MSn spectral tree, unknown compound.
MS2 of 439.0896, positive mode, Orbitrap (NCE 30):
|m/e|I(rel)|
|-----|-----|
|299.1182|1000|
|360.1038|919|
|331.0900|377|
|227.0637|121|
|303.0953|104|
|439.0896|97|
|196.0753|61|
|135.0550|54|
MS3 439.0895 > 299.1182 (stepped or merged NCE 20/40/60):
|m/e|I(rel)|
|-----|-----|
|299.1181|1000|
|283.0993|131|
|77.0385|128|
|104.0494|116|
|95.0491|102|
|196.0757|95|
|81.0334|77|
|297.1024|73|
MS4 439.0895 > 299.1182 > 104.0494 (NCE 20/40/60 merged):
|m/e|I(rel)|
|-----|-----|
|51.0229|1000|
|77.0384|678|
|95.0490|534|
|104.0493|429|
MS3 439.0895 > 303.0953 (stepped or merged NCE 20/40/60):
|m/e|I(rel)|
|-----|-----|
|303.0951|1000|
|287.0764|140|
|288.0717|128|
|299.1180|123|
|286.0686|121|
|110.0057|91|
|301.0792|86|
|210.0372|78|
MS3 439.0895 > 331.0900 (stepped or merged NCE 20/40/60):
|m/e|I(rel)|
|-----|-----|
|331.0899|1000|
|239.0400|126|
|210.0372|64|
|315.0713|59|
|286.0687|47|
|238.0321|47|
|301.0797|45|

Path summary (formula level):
C21H19N4O3S2+ -(CH4N2O2S)-> C20H15N2OS+
Q: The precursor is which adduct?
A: [M+H]+
Q: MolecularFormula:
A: C21H18N4O3S2
Q: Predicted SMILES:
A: CS(=O)(=O)N1N=C(c2ccco2)CC1c1cn(-c2ccccc2)nc1-c1cccs1
